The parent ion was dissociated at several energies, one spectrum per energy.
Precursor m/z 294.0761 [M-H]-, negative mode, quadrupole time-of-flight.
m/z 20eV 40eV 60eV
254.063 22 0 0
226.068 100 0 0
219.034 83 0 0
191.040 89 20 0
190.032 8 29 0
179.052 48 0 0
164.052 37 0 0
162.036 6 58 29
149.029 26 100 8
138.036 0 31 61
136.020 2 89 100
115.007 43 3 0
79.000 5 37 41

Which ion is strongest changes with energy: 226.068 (C11H10F2NO2-) at the low end, 136.020 (C7H3FNO-) at the high end.
1. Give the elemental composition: C12H13F4NO3
2. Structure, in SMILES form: COc1ccc(CNC(=O)COCC(F)(F)F)cc1F
3. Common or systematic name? N-[(3-fluoro-4-methoxyphenyl)methyl]-2-(2,2,2-trifluoroethoxy)acetamide
